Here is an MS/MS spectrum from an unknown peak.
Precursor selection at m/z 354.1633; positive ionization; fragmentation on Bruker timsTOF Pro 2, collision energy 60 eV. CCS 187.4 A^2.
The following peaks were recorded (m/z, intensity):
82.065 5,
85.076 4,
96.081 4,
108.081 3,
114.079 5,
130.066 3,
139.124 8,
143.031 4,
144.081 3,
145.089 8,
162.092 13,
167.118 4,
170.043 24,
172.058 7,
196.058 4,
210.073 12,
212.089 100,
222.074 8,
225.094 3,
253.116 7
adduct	[M+H]+
formula	C17H21F2N3O3
smiles	CN1CCN(C2CCCN(c3ccc(OC(F)F)cc3)C2=O)CC1=O
name	4-{1-[4-(difluoromethoxy)phenyl]-2-oxopiperidin-3-yl}-1-methylpiperazin-2-one
